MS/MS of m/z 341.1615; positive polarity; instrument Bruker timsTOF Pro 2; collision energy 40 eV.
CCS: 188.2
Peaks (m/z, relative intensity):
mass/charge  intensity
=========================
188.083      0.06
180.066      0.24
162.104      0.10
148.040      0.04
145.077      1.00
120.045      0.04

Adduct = [M+H]+
Neutral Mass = 340.1535
Formula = C18H20N4O3
Fragments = 188.083 C10H10N3O+, 180.066 C9H10NO3+, 162.104 C9H12N3+, 145.077 C9H9N2+, 120.045 C7H6NO+
Name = methyl 2,4-dimethyl-5-{[(1-methyl-1H-1,3-benzodiazol-2-yl)methyl]carbamoyl}-1H-pyrrole-3-carboxylate
Smiles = COC(=O)c1c(C)[nH]c(C(=O)NCc2nc3ccccc3n2C)c1C
